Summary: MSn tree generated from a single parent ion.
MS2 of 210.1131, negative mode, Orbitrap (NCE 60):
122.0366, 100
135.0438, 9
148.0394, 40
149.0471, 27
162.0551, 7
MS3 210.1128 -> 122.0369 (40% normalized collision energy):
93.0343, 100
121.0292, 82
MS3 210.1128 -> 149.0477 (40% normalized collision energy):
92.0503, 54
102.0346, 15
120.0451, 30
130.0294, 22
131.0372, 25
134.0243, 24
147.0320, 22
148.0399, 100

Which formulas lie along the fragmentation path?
C11H16NO3- -(C4H10NO)-> C7H6O2-
C11H16NO3- -(C3H9O)-> C8H7NO2-
Fragmented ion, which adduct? [M-H]-
So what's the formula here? C11H17NO3
Which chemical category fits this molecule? Benzenediols
Any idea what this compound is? Isoproterenol
2D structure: CC(C)NCC(O)c1ccc(O)c(O)c1
